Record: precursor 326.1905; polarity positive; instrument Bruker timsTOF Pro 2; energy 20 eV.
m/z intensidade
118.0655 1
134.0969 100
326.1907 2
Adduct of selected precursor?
[M+H]+
Provide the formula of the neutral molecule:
C16H27N3O2S
Peak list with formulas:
134.0969 C9H12N+
Functional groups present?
tertiary amine; aniline nitrogen; sulfonamide; benzene ring; piperidine
Q: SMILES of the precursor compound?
CN(C)c1ccccc1CN1CCCCC1CNS(C)(=O)=O
